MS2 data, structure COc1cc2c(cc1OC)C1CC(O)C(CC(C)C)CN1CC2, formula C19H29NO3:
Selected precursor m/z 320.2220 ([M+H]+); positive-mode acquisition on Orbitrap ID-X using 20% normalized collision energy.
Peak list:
strong (>30%): 320.2230
medium (5-30%): 302.2126
